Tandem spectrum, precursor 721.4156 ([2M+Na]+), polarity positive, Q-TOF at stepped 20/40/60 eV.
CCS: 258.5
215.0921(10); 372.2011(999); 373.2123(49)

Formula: C17H27N5O3
Smiles: CCCC(=O)N1CC2CCC(NC(=O)CCn3ncn(C)c3=O)C2C1
